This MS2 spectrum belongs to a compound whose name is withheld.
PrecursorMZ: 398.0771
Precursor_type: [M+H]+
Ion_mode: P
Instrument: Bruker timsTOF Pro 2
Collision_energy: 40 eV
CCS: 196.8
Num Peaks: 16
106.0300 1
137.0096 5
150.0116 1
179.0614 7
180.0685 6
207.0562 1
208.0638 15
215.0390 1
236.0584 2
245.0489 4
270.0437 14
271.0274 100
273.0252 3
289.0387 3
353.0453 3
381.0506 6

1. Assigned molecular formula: C17H12ClN7O3
2. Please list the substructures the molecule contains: amide, benzene ring, furan, pyrazole, aryl chloride
3. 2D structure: NC(=O)c1[nH]nnc1NC(=O)c1cc(-c2ccco2)n(-c2cccc(Cl)c2)n1
